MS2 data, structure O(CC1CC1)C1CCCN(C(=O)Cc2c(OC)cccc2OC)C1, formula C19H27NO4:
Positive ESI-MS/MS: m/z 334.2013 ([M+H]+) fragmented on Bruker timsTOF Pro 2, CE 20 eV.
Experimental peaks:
84.081 16 C5H10N+
102.092 19 C5H12NO+
151.076 19 C9H11O2+
156.139 40 C9H18NO+
205.123 4
280.155 50 C15H22NO4+
292.156 4 C16H22NO4+
334.202 100 C19H28NO4+
Collision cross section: 178.9
